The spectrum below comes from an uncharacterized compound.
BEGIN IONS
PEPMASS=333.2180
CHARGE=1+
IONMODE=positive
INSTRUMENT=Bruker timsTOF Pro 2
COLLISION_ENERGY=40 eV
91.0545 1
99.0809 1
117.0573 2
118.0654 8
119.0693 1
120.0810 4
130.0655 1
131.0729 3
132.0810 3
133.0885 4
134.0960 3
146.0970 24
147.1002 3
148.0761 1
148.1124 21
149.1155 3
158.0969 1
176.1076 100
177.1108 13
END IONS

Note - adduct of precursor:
[M+H]+
Formula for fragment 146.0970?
C10H12N+
What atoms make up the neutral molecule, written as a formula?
C19H28N2O3
How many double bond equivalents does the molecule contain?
7
Suggested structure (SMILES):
CC1OCCCC1C(=O)N(C)Cc1ccccc1N1CCOCC1
Which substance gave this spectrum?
N,2-dimethyl-N-{[2-(morpholin-4-yl)phenyl]methyl}oxane-3-carboxamide
